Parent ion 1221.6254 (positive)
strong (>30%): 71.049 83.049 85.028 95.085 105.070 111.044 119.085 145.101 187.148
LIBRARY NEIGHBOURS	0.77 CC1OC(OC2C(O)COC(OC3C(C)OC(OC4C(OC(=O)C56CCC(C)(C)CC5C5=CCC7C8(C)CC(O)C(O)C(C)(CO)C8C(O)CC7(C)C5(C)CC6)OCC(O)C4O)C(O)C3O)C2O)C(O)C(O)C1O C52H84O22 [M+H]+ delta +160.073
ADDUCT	[M+H]+
FORMULA	C59H96O26
RDBE	12
CLASS	Terpene glycosides
SMILES	O1C(C)C(O)C(O)C(O)C1OC1C(O)COC(OC2C(C)OC(OC3C(OC(=O)C45CCC(C)(C)CC4C4=CCC6C7(C)CC(O)C(OC8OC(C)C(O)C(O)C8O)C(C)(CO)C7CCC6(C)C4(C)CC5O)OC(C)C(O)C3O)C(O)C2O)C1O
REPORTED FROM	Bellis perennis, Aster bellidiastrum
INSTRUMENT	Orbitrap ID-X
COLLISION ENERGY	60% (normalized)
